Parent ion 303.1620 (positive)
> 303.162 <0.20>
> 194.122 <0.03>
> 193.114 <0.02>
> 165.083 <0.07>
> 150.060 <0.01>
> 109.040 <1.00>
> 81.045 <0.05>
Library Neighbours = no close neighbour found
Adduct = [M+H]+
Neutral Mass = 302.1543
Formula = C16H19FN4O
Smiles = CCCN1CCN(C(=O)c2cn(C)cn2)c2ccc(F)cc21
Name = 6-fluoro-1-(1-methyl-1H-imidazole-4-carbonyl)-4-propyl-1,2,3,4-tetrahydroquinoxaline
Instrument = Bruker timsTOF Pro 2
Collision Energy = 20/40/60 eV combined
Ccs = 172.1
